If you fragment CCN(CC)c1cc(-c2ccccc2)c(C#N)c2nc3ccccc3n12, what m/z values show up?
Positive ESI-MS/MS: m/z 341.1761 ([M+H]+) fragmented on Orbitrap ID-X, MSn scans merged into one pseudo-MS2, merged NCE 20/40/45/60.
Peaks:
m/e                      RelativeIntensity (%)    Annotation
==========================================================================
92.049                   2
256.087                  3
257.095                  19
267.079                  2                        C18H9N3+
268.087                  8                        C18H10N3+
269.095                  7                        C18H11N3+
270.103                  8                        C18H12N3+
295.098                  16
297.114                  100                      C19H13N4+
311.129                  5                        C20H15N4+
313.145                  7                        C20H17N4+
341.176                  32                       C22H21N4+
